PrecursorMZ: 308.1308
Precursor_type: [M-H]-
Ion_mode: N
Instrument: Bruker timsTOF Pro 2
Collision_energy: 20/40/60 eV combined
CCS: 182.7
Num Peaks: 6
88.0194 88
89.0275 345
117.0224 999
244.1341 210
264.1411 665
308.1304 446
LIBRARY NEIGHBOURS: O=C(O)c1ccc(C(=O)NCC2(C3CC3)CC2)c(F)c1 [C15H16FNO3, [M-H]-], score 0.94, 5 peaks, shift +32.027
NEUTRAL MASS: 309.1376
CANDIDATE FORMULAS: C16H20FNO4 (+1.4 ppm), C11H21ClFN5O2 (+4.2 ppm), C19H19NO3 (+5.1 ppm), C11H20F5NO3 (+5.6 ppm); 30 CHNOPSFCl formulas within 10 ppm
FORMULA: C16H20FNO4
PRECURSOR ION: C16H19FNO4-
SMILES: COCC1(NC(=O)c2ccc(C(=O)O)cc2F)CCCCC1
